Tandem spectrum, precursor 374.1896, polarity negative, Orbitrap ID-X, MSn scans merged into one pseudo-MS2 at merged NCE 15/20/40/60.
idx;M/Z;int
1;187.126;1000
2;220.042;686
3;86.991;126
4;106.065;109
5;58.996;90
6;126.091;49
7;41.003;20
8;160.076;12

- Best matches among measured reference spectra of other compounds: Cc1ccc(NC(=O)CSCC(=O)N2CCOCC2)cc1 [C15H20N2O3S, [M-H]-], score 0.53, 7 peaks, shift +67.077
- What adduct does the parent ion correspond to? [M-H]-
- Give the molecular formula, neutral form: C20H29N3O2S
- Assign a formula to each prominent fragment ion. 220.042 C11H10NO2S-; 187.126 C9H19N2S-; 106.065 C7H8N-; 86.991 C3H3OS-; 58.996 C2H3S-
- What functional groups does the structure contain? amide; lactam; thioether; benzene ring
- What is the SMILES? CCCCN=C1SC(CC(=O)Nc2cccc(C)c2)C(=O)N1CCCC
